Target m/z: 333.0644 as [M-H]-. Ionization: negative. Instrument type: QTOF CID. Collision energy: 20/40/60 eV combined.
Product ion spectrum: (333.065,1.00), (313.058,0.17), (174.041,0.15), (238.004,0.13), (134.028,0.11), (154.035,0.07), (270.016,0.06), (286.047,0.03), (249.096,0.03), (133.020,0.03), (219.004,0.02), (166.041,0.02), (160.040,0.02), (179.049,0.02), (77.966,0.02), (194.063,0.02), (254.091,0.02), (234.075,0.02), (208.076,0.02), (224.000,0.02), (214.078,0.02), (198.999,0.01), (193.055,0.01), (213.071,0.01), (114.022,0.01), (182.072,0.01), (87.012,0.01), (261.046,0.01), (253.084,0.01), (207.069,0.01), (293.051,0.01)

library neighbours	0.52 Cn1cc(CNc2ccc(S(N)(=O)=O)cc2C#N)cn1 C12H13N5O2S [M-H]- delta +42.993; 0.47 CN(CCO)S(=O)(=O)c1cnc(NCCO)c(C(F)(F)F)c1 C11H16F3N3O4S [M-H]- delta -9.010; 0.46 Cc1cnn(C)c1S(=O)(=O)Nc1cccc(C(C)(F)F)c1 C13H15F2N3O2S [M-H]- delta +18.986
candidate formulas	C12H13F3N4O2S (+1.6 ppm), C11H24Cl2N2OS2 (+2.9 ppm), C13H16ClFN2O5 (-4.5 ppm), C22H10N2O2 (-7.6 ppm), C15H15F4O2P (-8.7 ppm); 101 CHNOPSFCl formulas within 10 ppm
formula	C12H13F3N4O2S
neutral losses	FH (hydrogen fluoride) to 313.058
smiles	Cn1cc(CNc2ccc(S(N)(=O)=O)cc2C(F)(F)F)cn1
